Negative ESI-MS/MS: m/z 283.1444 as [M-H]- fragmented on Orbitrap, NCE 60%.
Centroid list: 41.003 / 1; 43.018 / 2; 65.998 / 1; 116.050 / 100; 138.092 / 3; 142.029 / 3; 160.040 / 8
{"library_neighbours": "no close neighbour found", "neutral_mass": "284.1525", "candidate_formulas": "C14H24ClF3 (-0.7 ppm), C17H20N2O2 (-2.8 ppm), C9H22ClFN6O (-3.8 ppm), C10H25FN4S2 (+4.3 ppm); 11 CHNOPSFCl formulas within 5 ppm", "formula": "C17H20N2O2", "class": "Organoheterocyclic compounds > Indoles and derivatives > Indolecarboxylic acids and derivatives", "smiles": "CN1C2CCC1CC(OC(=O)c1c[nH]c3ccccc13)C2", "name": "tropisetron"}
